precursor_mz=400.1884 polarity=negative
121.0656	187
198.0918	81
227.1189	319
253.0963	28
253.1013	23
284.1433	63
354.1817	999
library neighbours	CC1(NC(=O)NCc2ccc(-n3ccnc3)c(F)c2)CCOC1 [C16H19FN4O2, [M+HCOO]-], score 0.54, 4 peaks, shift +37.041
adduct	[M+HCOO]-
neutral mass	355.1896
formula	C20H25N3O3
fragments	354.1817 C20H24N3O3-; 227.1189 C14H15N2O-; 198.0918 C13H12NO-; 121.0656 C8H9O-
smiles	Cc1cccc(Oc2cc(CNC(=O)N3CCC(C)(O)C3)ccn2)c1C
name	N-{[2-(2,3-dimethylphenoxy)pyridin-4-yl]methyl}-3-hydroxy-3-methylpyrrolidine-1-carboxamide
instrument	Bruker timsTOF Pro 2
collision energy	20/40/60 eV combined
ccs	207.2
